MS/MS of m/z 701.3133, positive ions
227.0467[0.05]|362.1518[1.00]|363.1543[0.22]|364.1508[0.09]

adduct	[2M+Na]+
formula	C16H25N3O3S
smiles	Cc1ccccc1CCNC(=O)NC1CCCN(S(C)(=O)=O)C1
name	1-(1-methanesulfonylpiperidin-3-yl)-3-[2-(2-methylphenyl)ethyl]urea
instrument	Bruker timsTOF Pro 2
collision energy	60 eV
ccs	255.2
